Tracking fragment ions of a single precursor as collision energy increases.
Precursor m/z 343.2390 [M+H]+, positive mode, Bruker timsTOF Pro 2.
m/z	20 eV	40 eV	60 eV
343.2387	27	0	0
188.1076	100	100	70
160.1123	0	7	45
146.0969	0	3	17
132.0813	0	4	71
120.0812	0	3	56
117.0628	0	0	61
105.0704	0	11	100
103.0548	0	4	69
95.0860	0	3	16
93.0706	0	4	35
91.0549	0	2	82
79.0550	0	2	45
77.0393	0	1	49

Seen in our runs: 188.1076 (C12H14NO+) tops the low-energy scan, 105.0704 (C8H9+) tops the high-energy scan.
Write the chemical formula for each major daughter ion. 188.1076 C12H14NO+; 160.1123 C11H14N+; 146.0969 C10H12N+; 132.0813 C9H10N+; 120.0812 C8H10N+; 105.0704 C8H9+; 103.0548 C8H7+; 95.0860 C7H11+. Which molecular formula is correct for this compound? C21H30N2O2. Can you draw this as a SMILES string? O=C1CCCN1Cc1ccc(CNC2CCOCC23CCCC3)cc1.
